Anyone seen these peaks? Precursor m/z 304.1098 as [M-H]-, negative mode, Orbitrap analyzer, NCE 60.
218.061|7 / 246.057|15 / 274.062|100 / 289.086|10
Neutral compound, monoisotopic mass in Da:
305.1164
Neutral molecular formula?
C18H15N3O2
Fragment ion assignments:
289.086 C17H11N3O2-; 274.062 C16H8N3O2-
What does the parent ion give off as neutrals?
CH3 (a methyl radical) to 289.086
Structural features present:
methoxy, benzene ring, pyridine, pyrazole
Proposed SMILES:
COc1ccc(-c2n[nH]c3c2cnc2ccc(OC)cc23)cc1
